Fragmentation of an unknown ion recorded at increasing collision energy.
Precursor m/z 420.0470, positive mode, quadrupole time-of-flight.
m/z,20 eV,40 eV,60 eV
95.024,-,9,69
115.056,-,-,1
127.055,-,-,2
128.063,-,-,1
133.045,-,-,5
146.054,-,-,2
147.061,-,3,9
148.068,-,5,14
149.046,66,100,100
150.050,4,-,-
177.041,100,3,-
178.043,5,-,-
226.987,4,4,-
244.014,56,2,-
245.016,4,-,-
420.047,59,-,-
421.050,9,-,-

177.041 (C7H5N4O2+) is most intense at low collision energy but is overtaken by 149.046 (C6H5N4O+) at high collision energy.
What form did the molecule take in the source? [M+H]+. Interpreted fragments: 177.041 C7H5N4O2+, 149.046 C6H5N4O+, 148.068 C10H9F+. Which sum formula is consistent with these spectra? C17H15BrFN5O2. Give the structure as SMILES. O=C(Cn1ncn2nccc2c1=O)N1CCCC1c1ccc(Br)c(F)c1.
